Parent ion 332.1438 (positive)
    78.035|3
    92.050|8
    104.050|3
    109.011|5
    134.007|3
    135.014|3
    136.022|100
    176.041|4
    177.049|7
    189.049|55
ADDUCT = [M+H]+
CANDIDATE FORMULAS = C9H23ClFN7OS (+2.4 ppm), C17H21N3O2S (+3.2 ppm), C10H21F3N5O2P (-6.0 ppm), C17H18FN3O3 (+10.0 ppm); 54 CHNOPSFCl formulas within 10 ppm
FORMULA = C17H21N3O2S
FRAGMENTS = 189.049 C10H9N2S+; 177.049 C9H9N2S+; 176.041 C9H8N2S+; 78.035 C5H4N+
RDBE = 9
NAME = 2-(cyclopentyloxy)-N-{2-[4-(pyridin-2-yl)-1,3-thiazol-2-yl]ethyl}acetamide
SMILES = O=C(COC1CCCC1)NCCc1nc(-c2ccccn2)cs1
INSTRUMENT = Bruker timsTOF Pro 2
COLLISION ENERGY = 60 eV
CCS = 179.7
